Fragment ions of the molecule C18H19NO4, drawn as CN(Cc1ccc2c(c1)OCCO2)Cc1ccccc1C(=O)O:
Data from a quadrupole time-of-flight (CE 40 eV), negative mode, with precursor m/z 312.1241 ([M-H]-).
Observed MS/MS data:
major (over 30%)	91.0555 [C7H7-]; 121.0289 [C7H5O2-]
moderate (5 to 30%)	93.0344 [C6H5O-]
